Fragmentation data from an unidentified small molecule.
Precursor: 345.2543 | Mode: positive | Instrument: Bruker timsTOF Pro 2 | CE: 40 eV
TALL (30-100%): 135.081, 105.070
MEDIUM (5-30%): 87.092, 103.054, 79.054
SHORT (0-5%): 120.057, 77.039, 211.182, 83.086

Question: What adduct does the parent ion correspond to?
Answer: [M+H]+
Question: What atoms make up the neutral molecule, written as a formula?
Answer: C21H32N2O2
Question: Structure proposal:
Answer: COc1ccccc1C(C)N1CCN(C(=O)CC(C)(C)C2CC2)CC1
